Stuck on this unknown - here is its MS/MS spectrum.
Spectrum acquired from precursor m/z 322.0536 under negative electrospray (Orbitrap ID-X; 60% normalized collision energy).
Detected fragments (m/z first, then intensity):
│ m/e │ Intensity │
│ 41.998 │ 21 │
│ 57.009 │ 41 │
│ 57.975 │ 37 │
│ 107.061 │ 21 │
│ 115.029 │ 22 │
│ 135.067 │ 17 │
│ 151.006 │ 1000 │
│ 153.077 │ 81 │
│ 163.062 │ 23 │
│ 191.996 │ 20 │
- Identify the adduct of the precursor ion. [M-H]-
- If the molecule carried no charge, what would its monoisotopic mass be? 323.0608
- Key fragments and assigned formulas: 57.975 CNS-, 57.009 CHN2O-
- The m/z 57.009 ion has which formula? CHN2O-
- Which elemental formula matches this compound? C13H14ClN5OS
- Moieties: amide; aniline nitrogen; benzene ring; pyrazole; aryl chloride
- Tentative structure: Cc1nn(C)cc1C(=O)NNC(=S)Nc1ccc(Cl)cc1
